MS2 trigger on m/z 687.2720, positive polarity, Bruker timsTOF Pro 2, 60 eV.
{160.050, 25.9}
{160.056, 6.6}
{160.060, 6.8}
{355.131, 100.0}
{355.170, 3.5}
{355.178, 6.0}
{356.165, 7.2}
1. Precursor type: [2M+Na]+
2. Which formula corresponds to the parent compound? C17H21ClN4O
3. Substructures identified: urea, benzene ring, piperidine, pyrazole, aryl chloride
4. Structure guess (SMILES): Cc1cc(NC(=O)N2CCC(c3cccc(Cl)c3)CC2)nn1C
